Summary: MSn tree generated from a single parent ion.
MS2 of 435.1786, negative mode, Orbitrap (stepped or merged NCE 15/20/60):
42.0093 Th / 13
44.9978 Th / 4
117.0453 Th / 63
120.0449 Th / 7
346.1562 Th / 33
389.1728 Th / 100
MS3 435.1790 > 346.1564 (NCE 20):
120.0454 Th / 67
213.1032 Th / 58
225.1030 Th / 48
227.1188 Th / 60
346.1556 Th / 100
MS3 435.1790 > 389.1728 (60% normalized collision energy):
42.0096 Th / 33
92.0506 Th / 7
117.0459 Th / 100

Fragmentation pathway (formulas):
C22H23N6O4- -(CH2O2)-> C21H21N6O2-
Ion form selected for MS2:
[M+HCOO]-
What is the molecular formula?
C21H22N6O2
Proposed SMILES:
C1(C(=O)NCc2nnnn2-c2ccccc2)CCCCN1C(=O)c1ccccc1
